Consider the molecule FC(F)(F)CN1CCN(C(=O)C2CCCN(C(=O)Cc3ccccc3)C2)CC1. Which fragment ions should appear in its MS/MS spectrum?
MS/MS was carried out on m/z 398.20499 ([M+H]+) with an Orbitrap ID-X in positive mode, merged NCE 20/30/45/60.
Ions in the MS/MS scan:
56.04947 / 6 = C3H6N+ | 69.06981 / 7 = C5H9+ | 84.08073 / 89 = C5H10N+ | 91.05421 / 26 = C7H7+ | 112.07569 / 100 = C6H10NO+ | 169.09492 / 21 = C6H12F3N2+ | 181.09504 / 3 = C7H12F3N2+ | 202.12276 / 12 = C13H16NO+ | 230.11754 / 34 = C14H16NO2+ | 251.13702 / 2 = C11H18F3N2O+ |
280.16360 / 14 = C12H21F3N3O+ | 398.20440 / 47 = C20H27F3N3O2+
